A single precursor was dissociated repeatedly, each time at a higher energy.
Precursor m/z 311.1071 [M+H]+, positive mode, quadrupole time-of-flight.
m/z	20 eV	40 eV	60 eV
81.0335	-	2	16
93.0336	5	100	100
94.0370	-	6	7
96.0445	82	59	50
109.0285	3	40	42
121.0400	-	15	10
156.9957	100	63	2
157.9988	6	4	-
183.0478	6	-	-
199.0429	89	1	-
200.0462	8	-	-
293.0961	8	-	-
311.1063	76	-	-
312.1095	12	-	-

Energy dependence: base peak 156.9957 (C6H5O3S+) at low CE -> 93.0336 (C6H5O+) at high CE.
Which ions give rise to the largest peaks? 199.0429 C9H11O3S+; 156.9957 C6H5O3S+; 96.0445 C5H6NO+; 93.0336 C6H5O+; 81.0335 C5H5O+
What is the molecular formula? C14H18N2O4S
Annotation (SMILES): Cc1cnc(CNS(=O)(=O)c2ccc(OC(C)C)cc2)o1
